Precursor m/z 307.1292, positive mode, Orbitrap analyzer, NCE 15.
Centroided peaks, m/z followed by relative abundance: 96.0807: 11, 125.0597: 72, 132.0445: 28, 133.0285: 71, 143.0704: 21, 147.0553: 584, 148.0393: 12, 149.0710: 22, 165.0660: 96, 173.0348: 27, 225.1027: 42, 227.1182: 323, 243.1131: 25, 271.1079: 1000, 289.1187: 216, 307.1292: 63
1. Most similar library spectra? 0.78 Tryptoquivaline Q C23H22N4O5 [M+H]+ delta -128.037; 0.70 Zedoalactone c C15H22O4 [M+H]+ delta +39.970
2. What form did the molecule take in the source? [M+H]+
3. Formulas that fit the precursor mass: C15H18N2O5 (+1.1 ppm), C12H22ClF3O3 (+3.2 ppm), C10H19ClN6O3 (+3.9 ppm), C13H23O6P (-4.3 ppm); 23 CHNOPSFCl formulas within 5 ppm
4. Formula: C15H18N2O5
5. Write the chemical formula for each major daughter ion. 289.1187 C15H17N2O4+, 271.1079 C15H15N2O3+, 227.1182 C14H15N2O+, 225.1027 C14H13N2O+, 165.0660 C8H9N2O2+, 147.0553 C8H7N2O+, 133.0285 C8H5O2+, 125.0597 C7H9O2+
6. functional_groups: carboxylic acid; amide; benzene ring
7. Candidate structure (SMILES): O=C(O)CCCCCC(=O)NN=Cc1ccccc1C(=O)O
8. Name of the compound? IDE1
